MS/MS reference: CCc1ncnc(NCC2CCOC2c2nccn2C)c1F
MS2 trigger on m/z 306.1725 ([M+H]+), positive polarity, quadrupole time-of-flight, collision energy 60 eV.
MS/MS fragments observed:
30-100%: 107.0614, 121.0769, 122.0845, 123.0923, 125.0524, 133.0770, 135.0924, 139.0548, 154.0787
5-30%: 71.0301, 78.0347, 81.0461, 83.0617, 95.0615, 96.0688, 98.0408, 112.0442, 119.0616, 120.0689, 153.1029
